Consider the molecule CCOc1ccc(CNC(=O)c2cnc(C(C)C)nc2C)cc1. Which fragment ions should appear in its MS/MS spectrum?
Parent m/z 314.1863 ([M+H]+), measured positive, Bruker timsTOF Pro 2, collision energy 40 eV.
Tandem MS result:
77.0392[3%] 94.0294[5%] 107.0498[100%] 135.0809[15%] 163.0869[7%]
CCS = 187.2
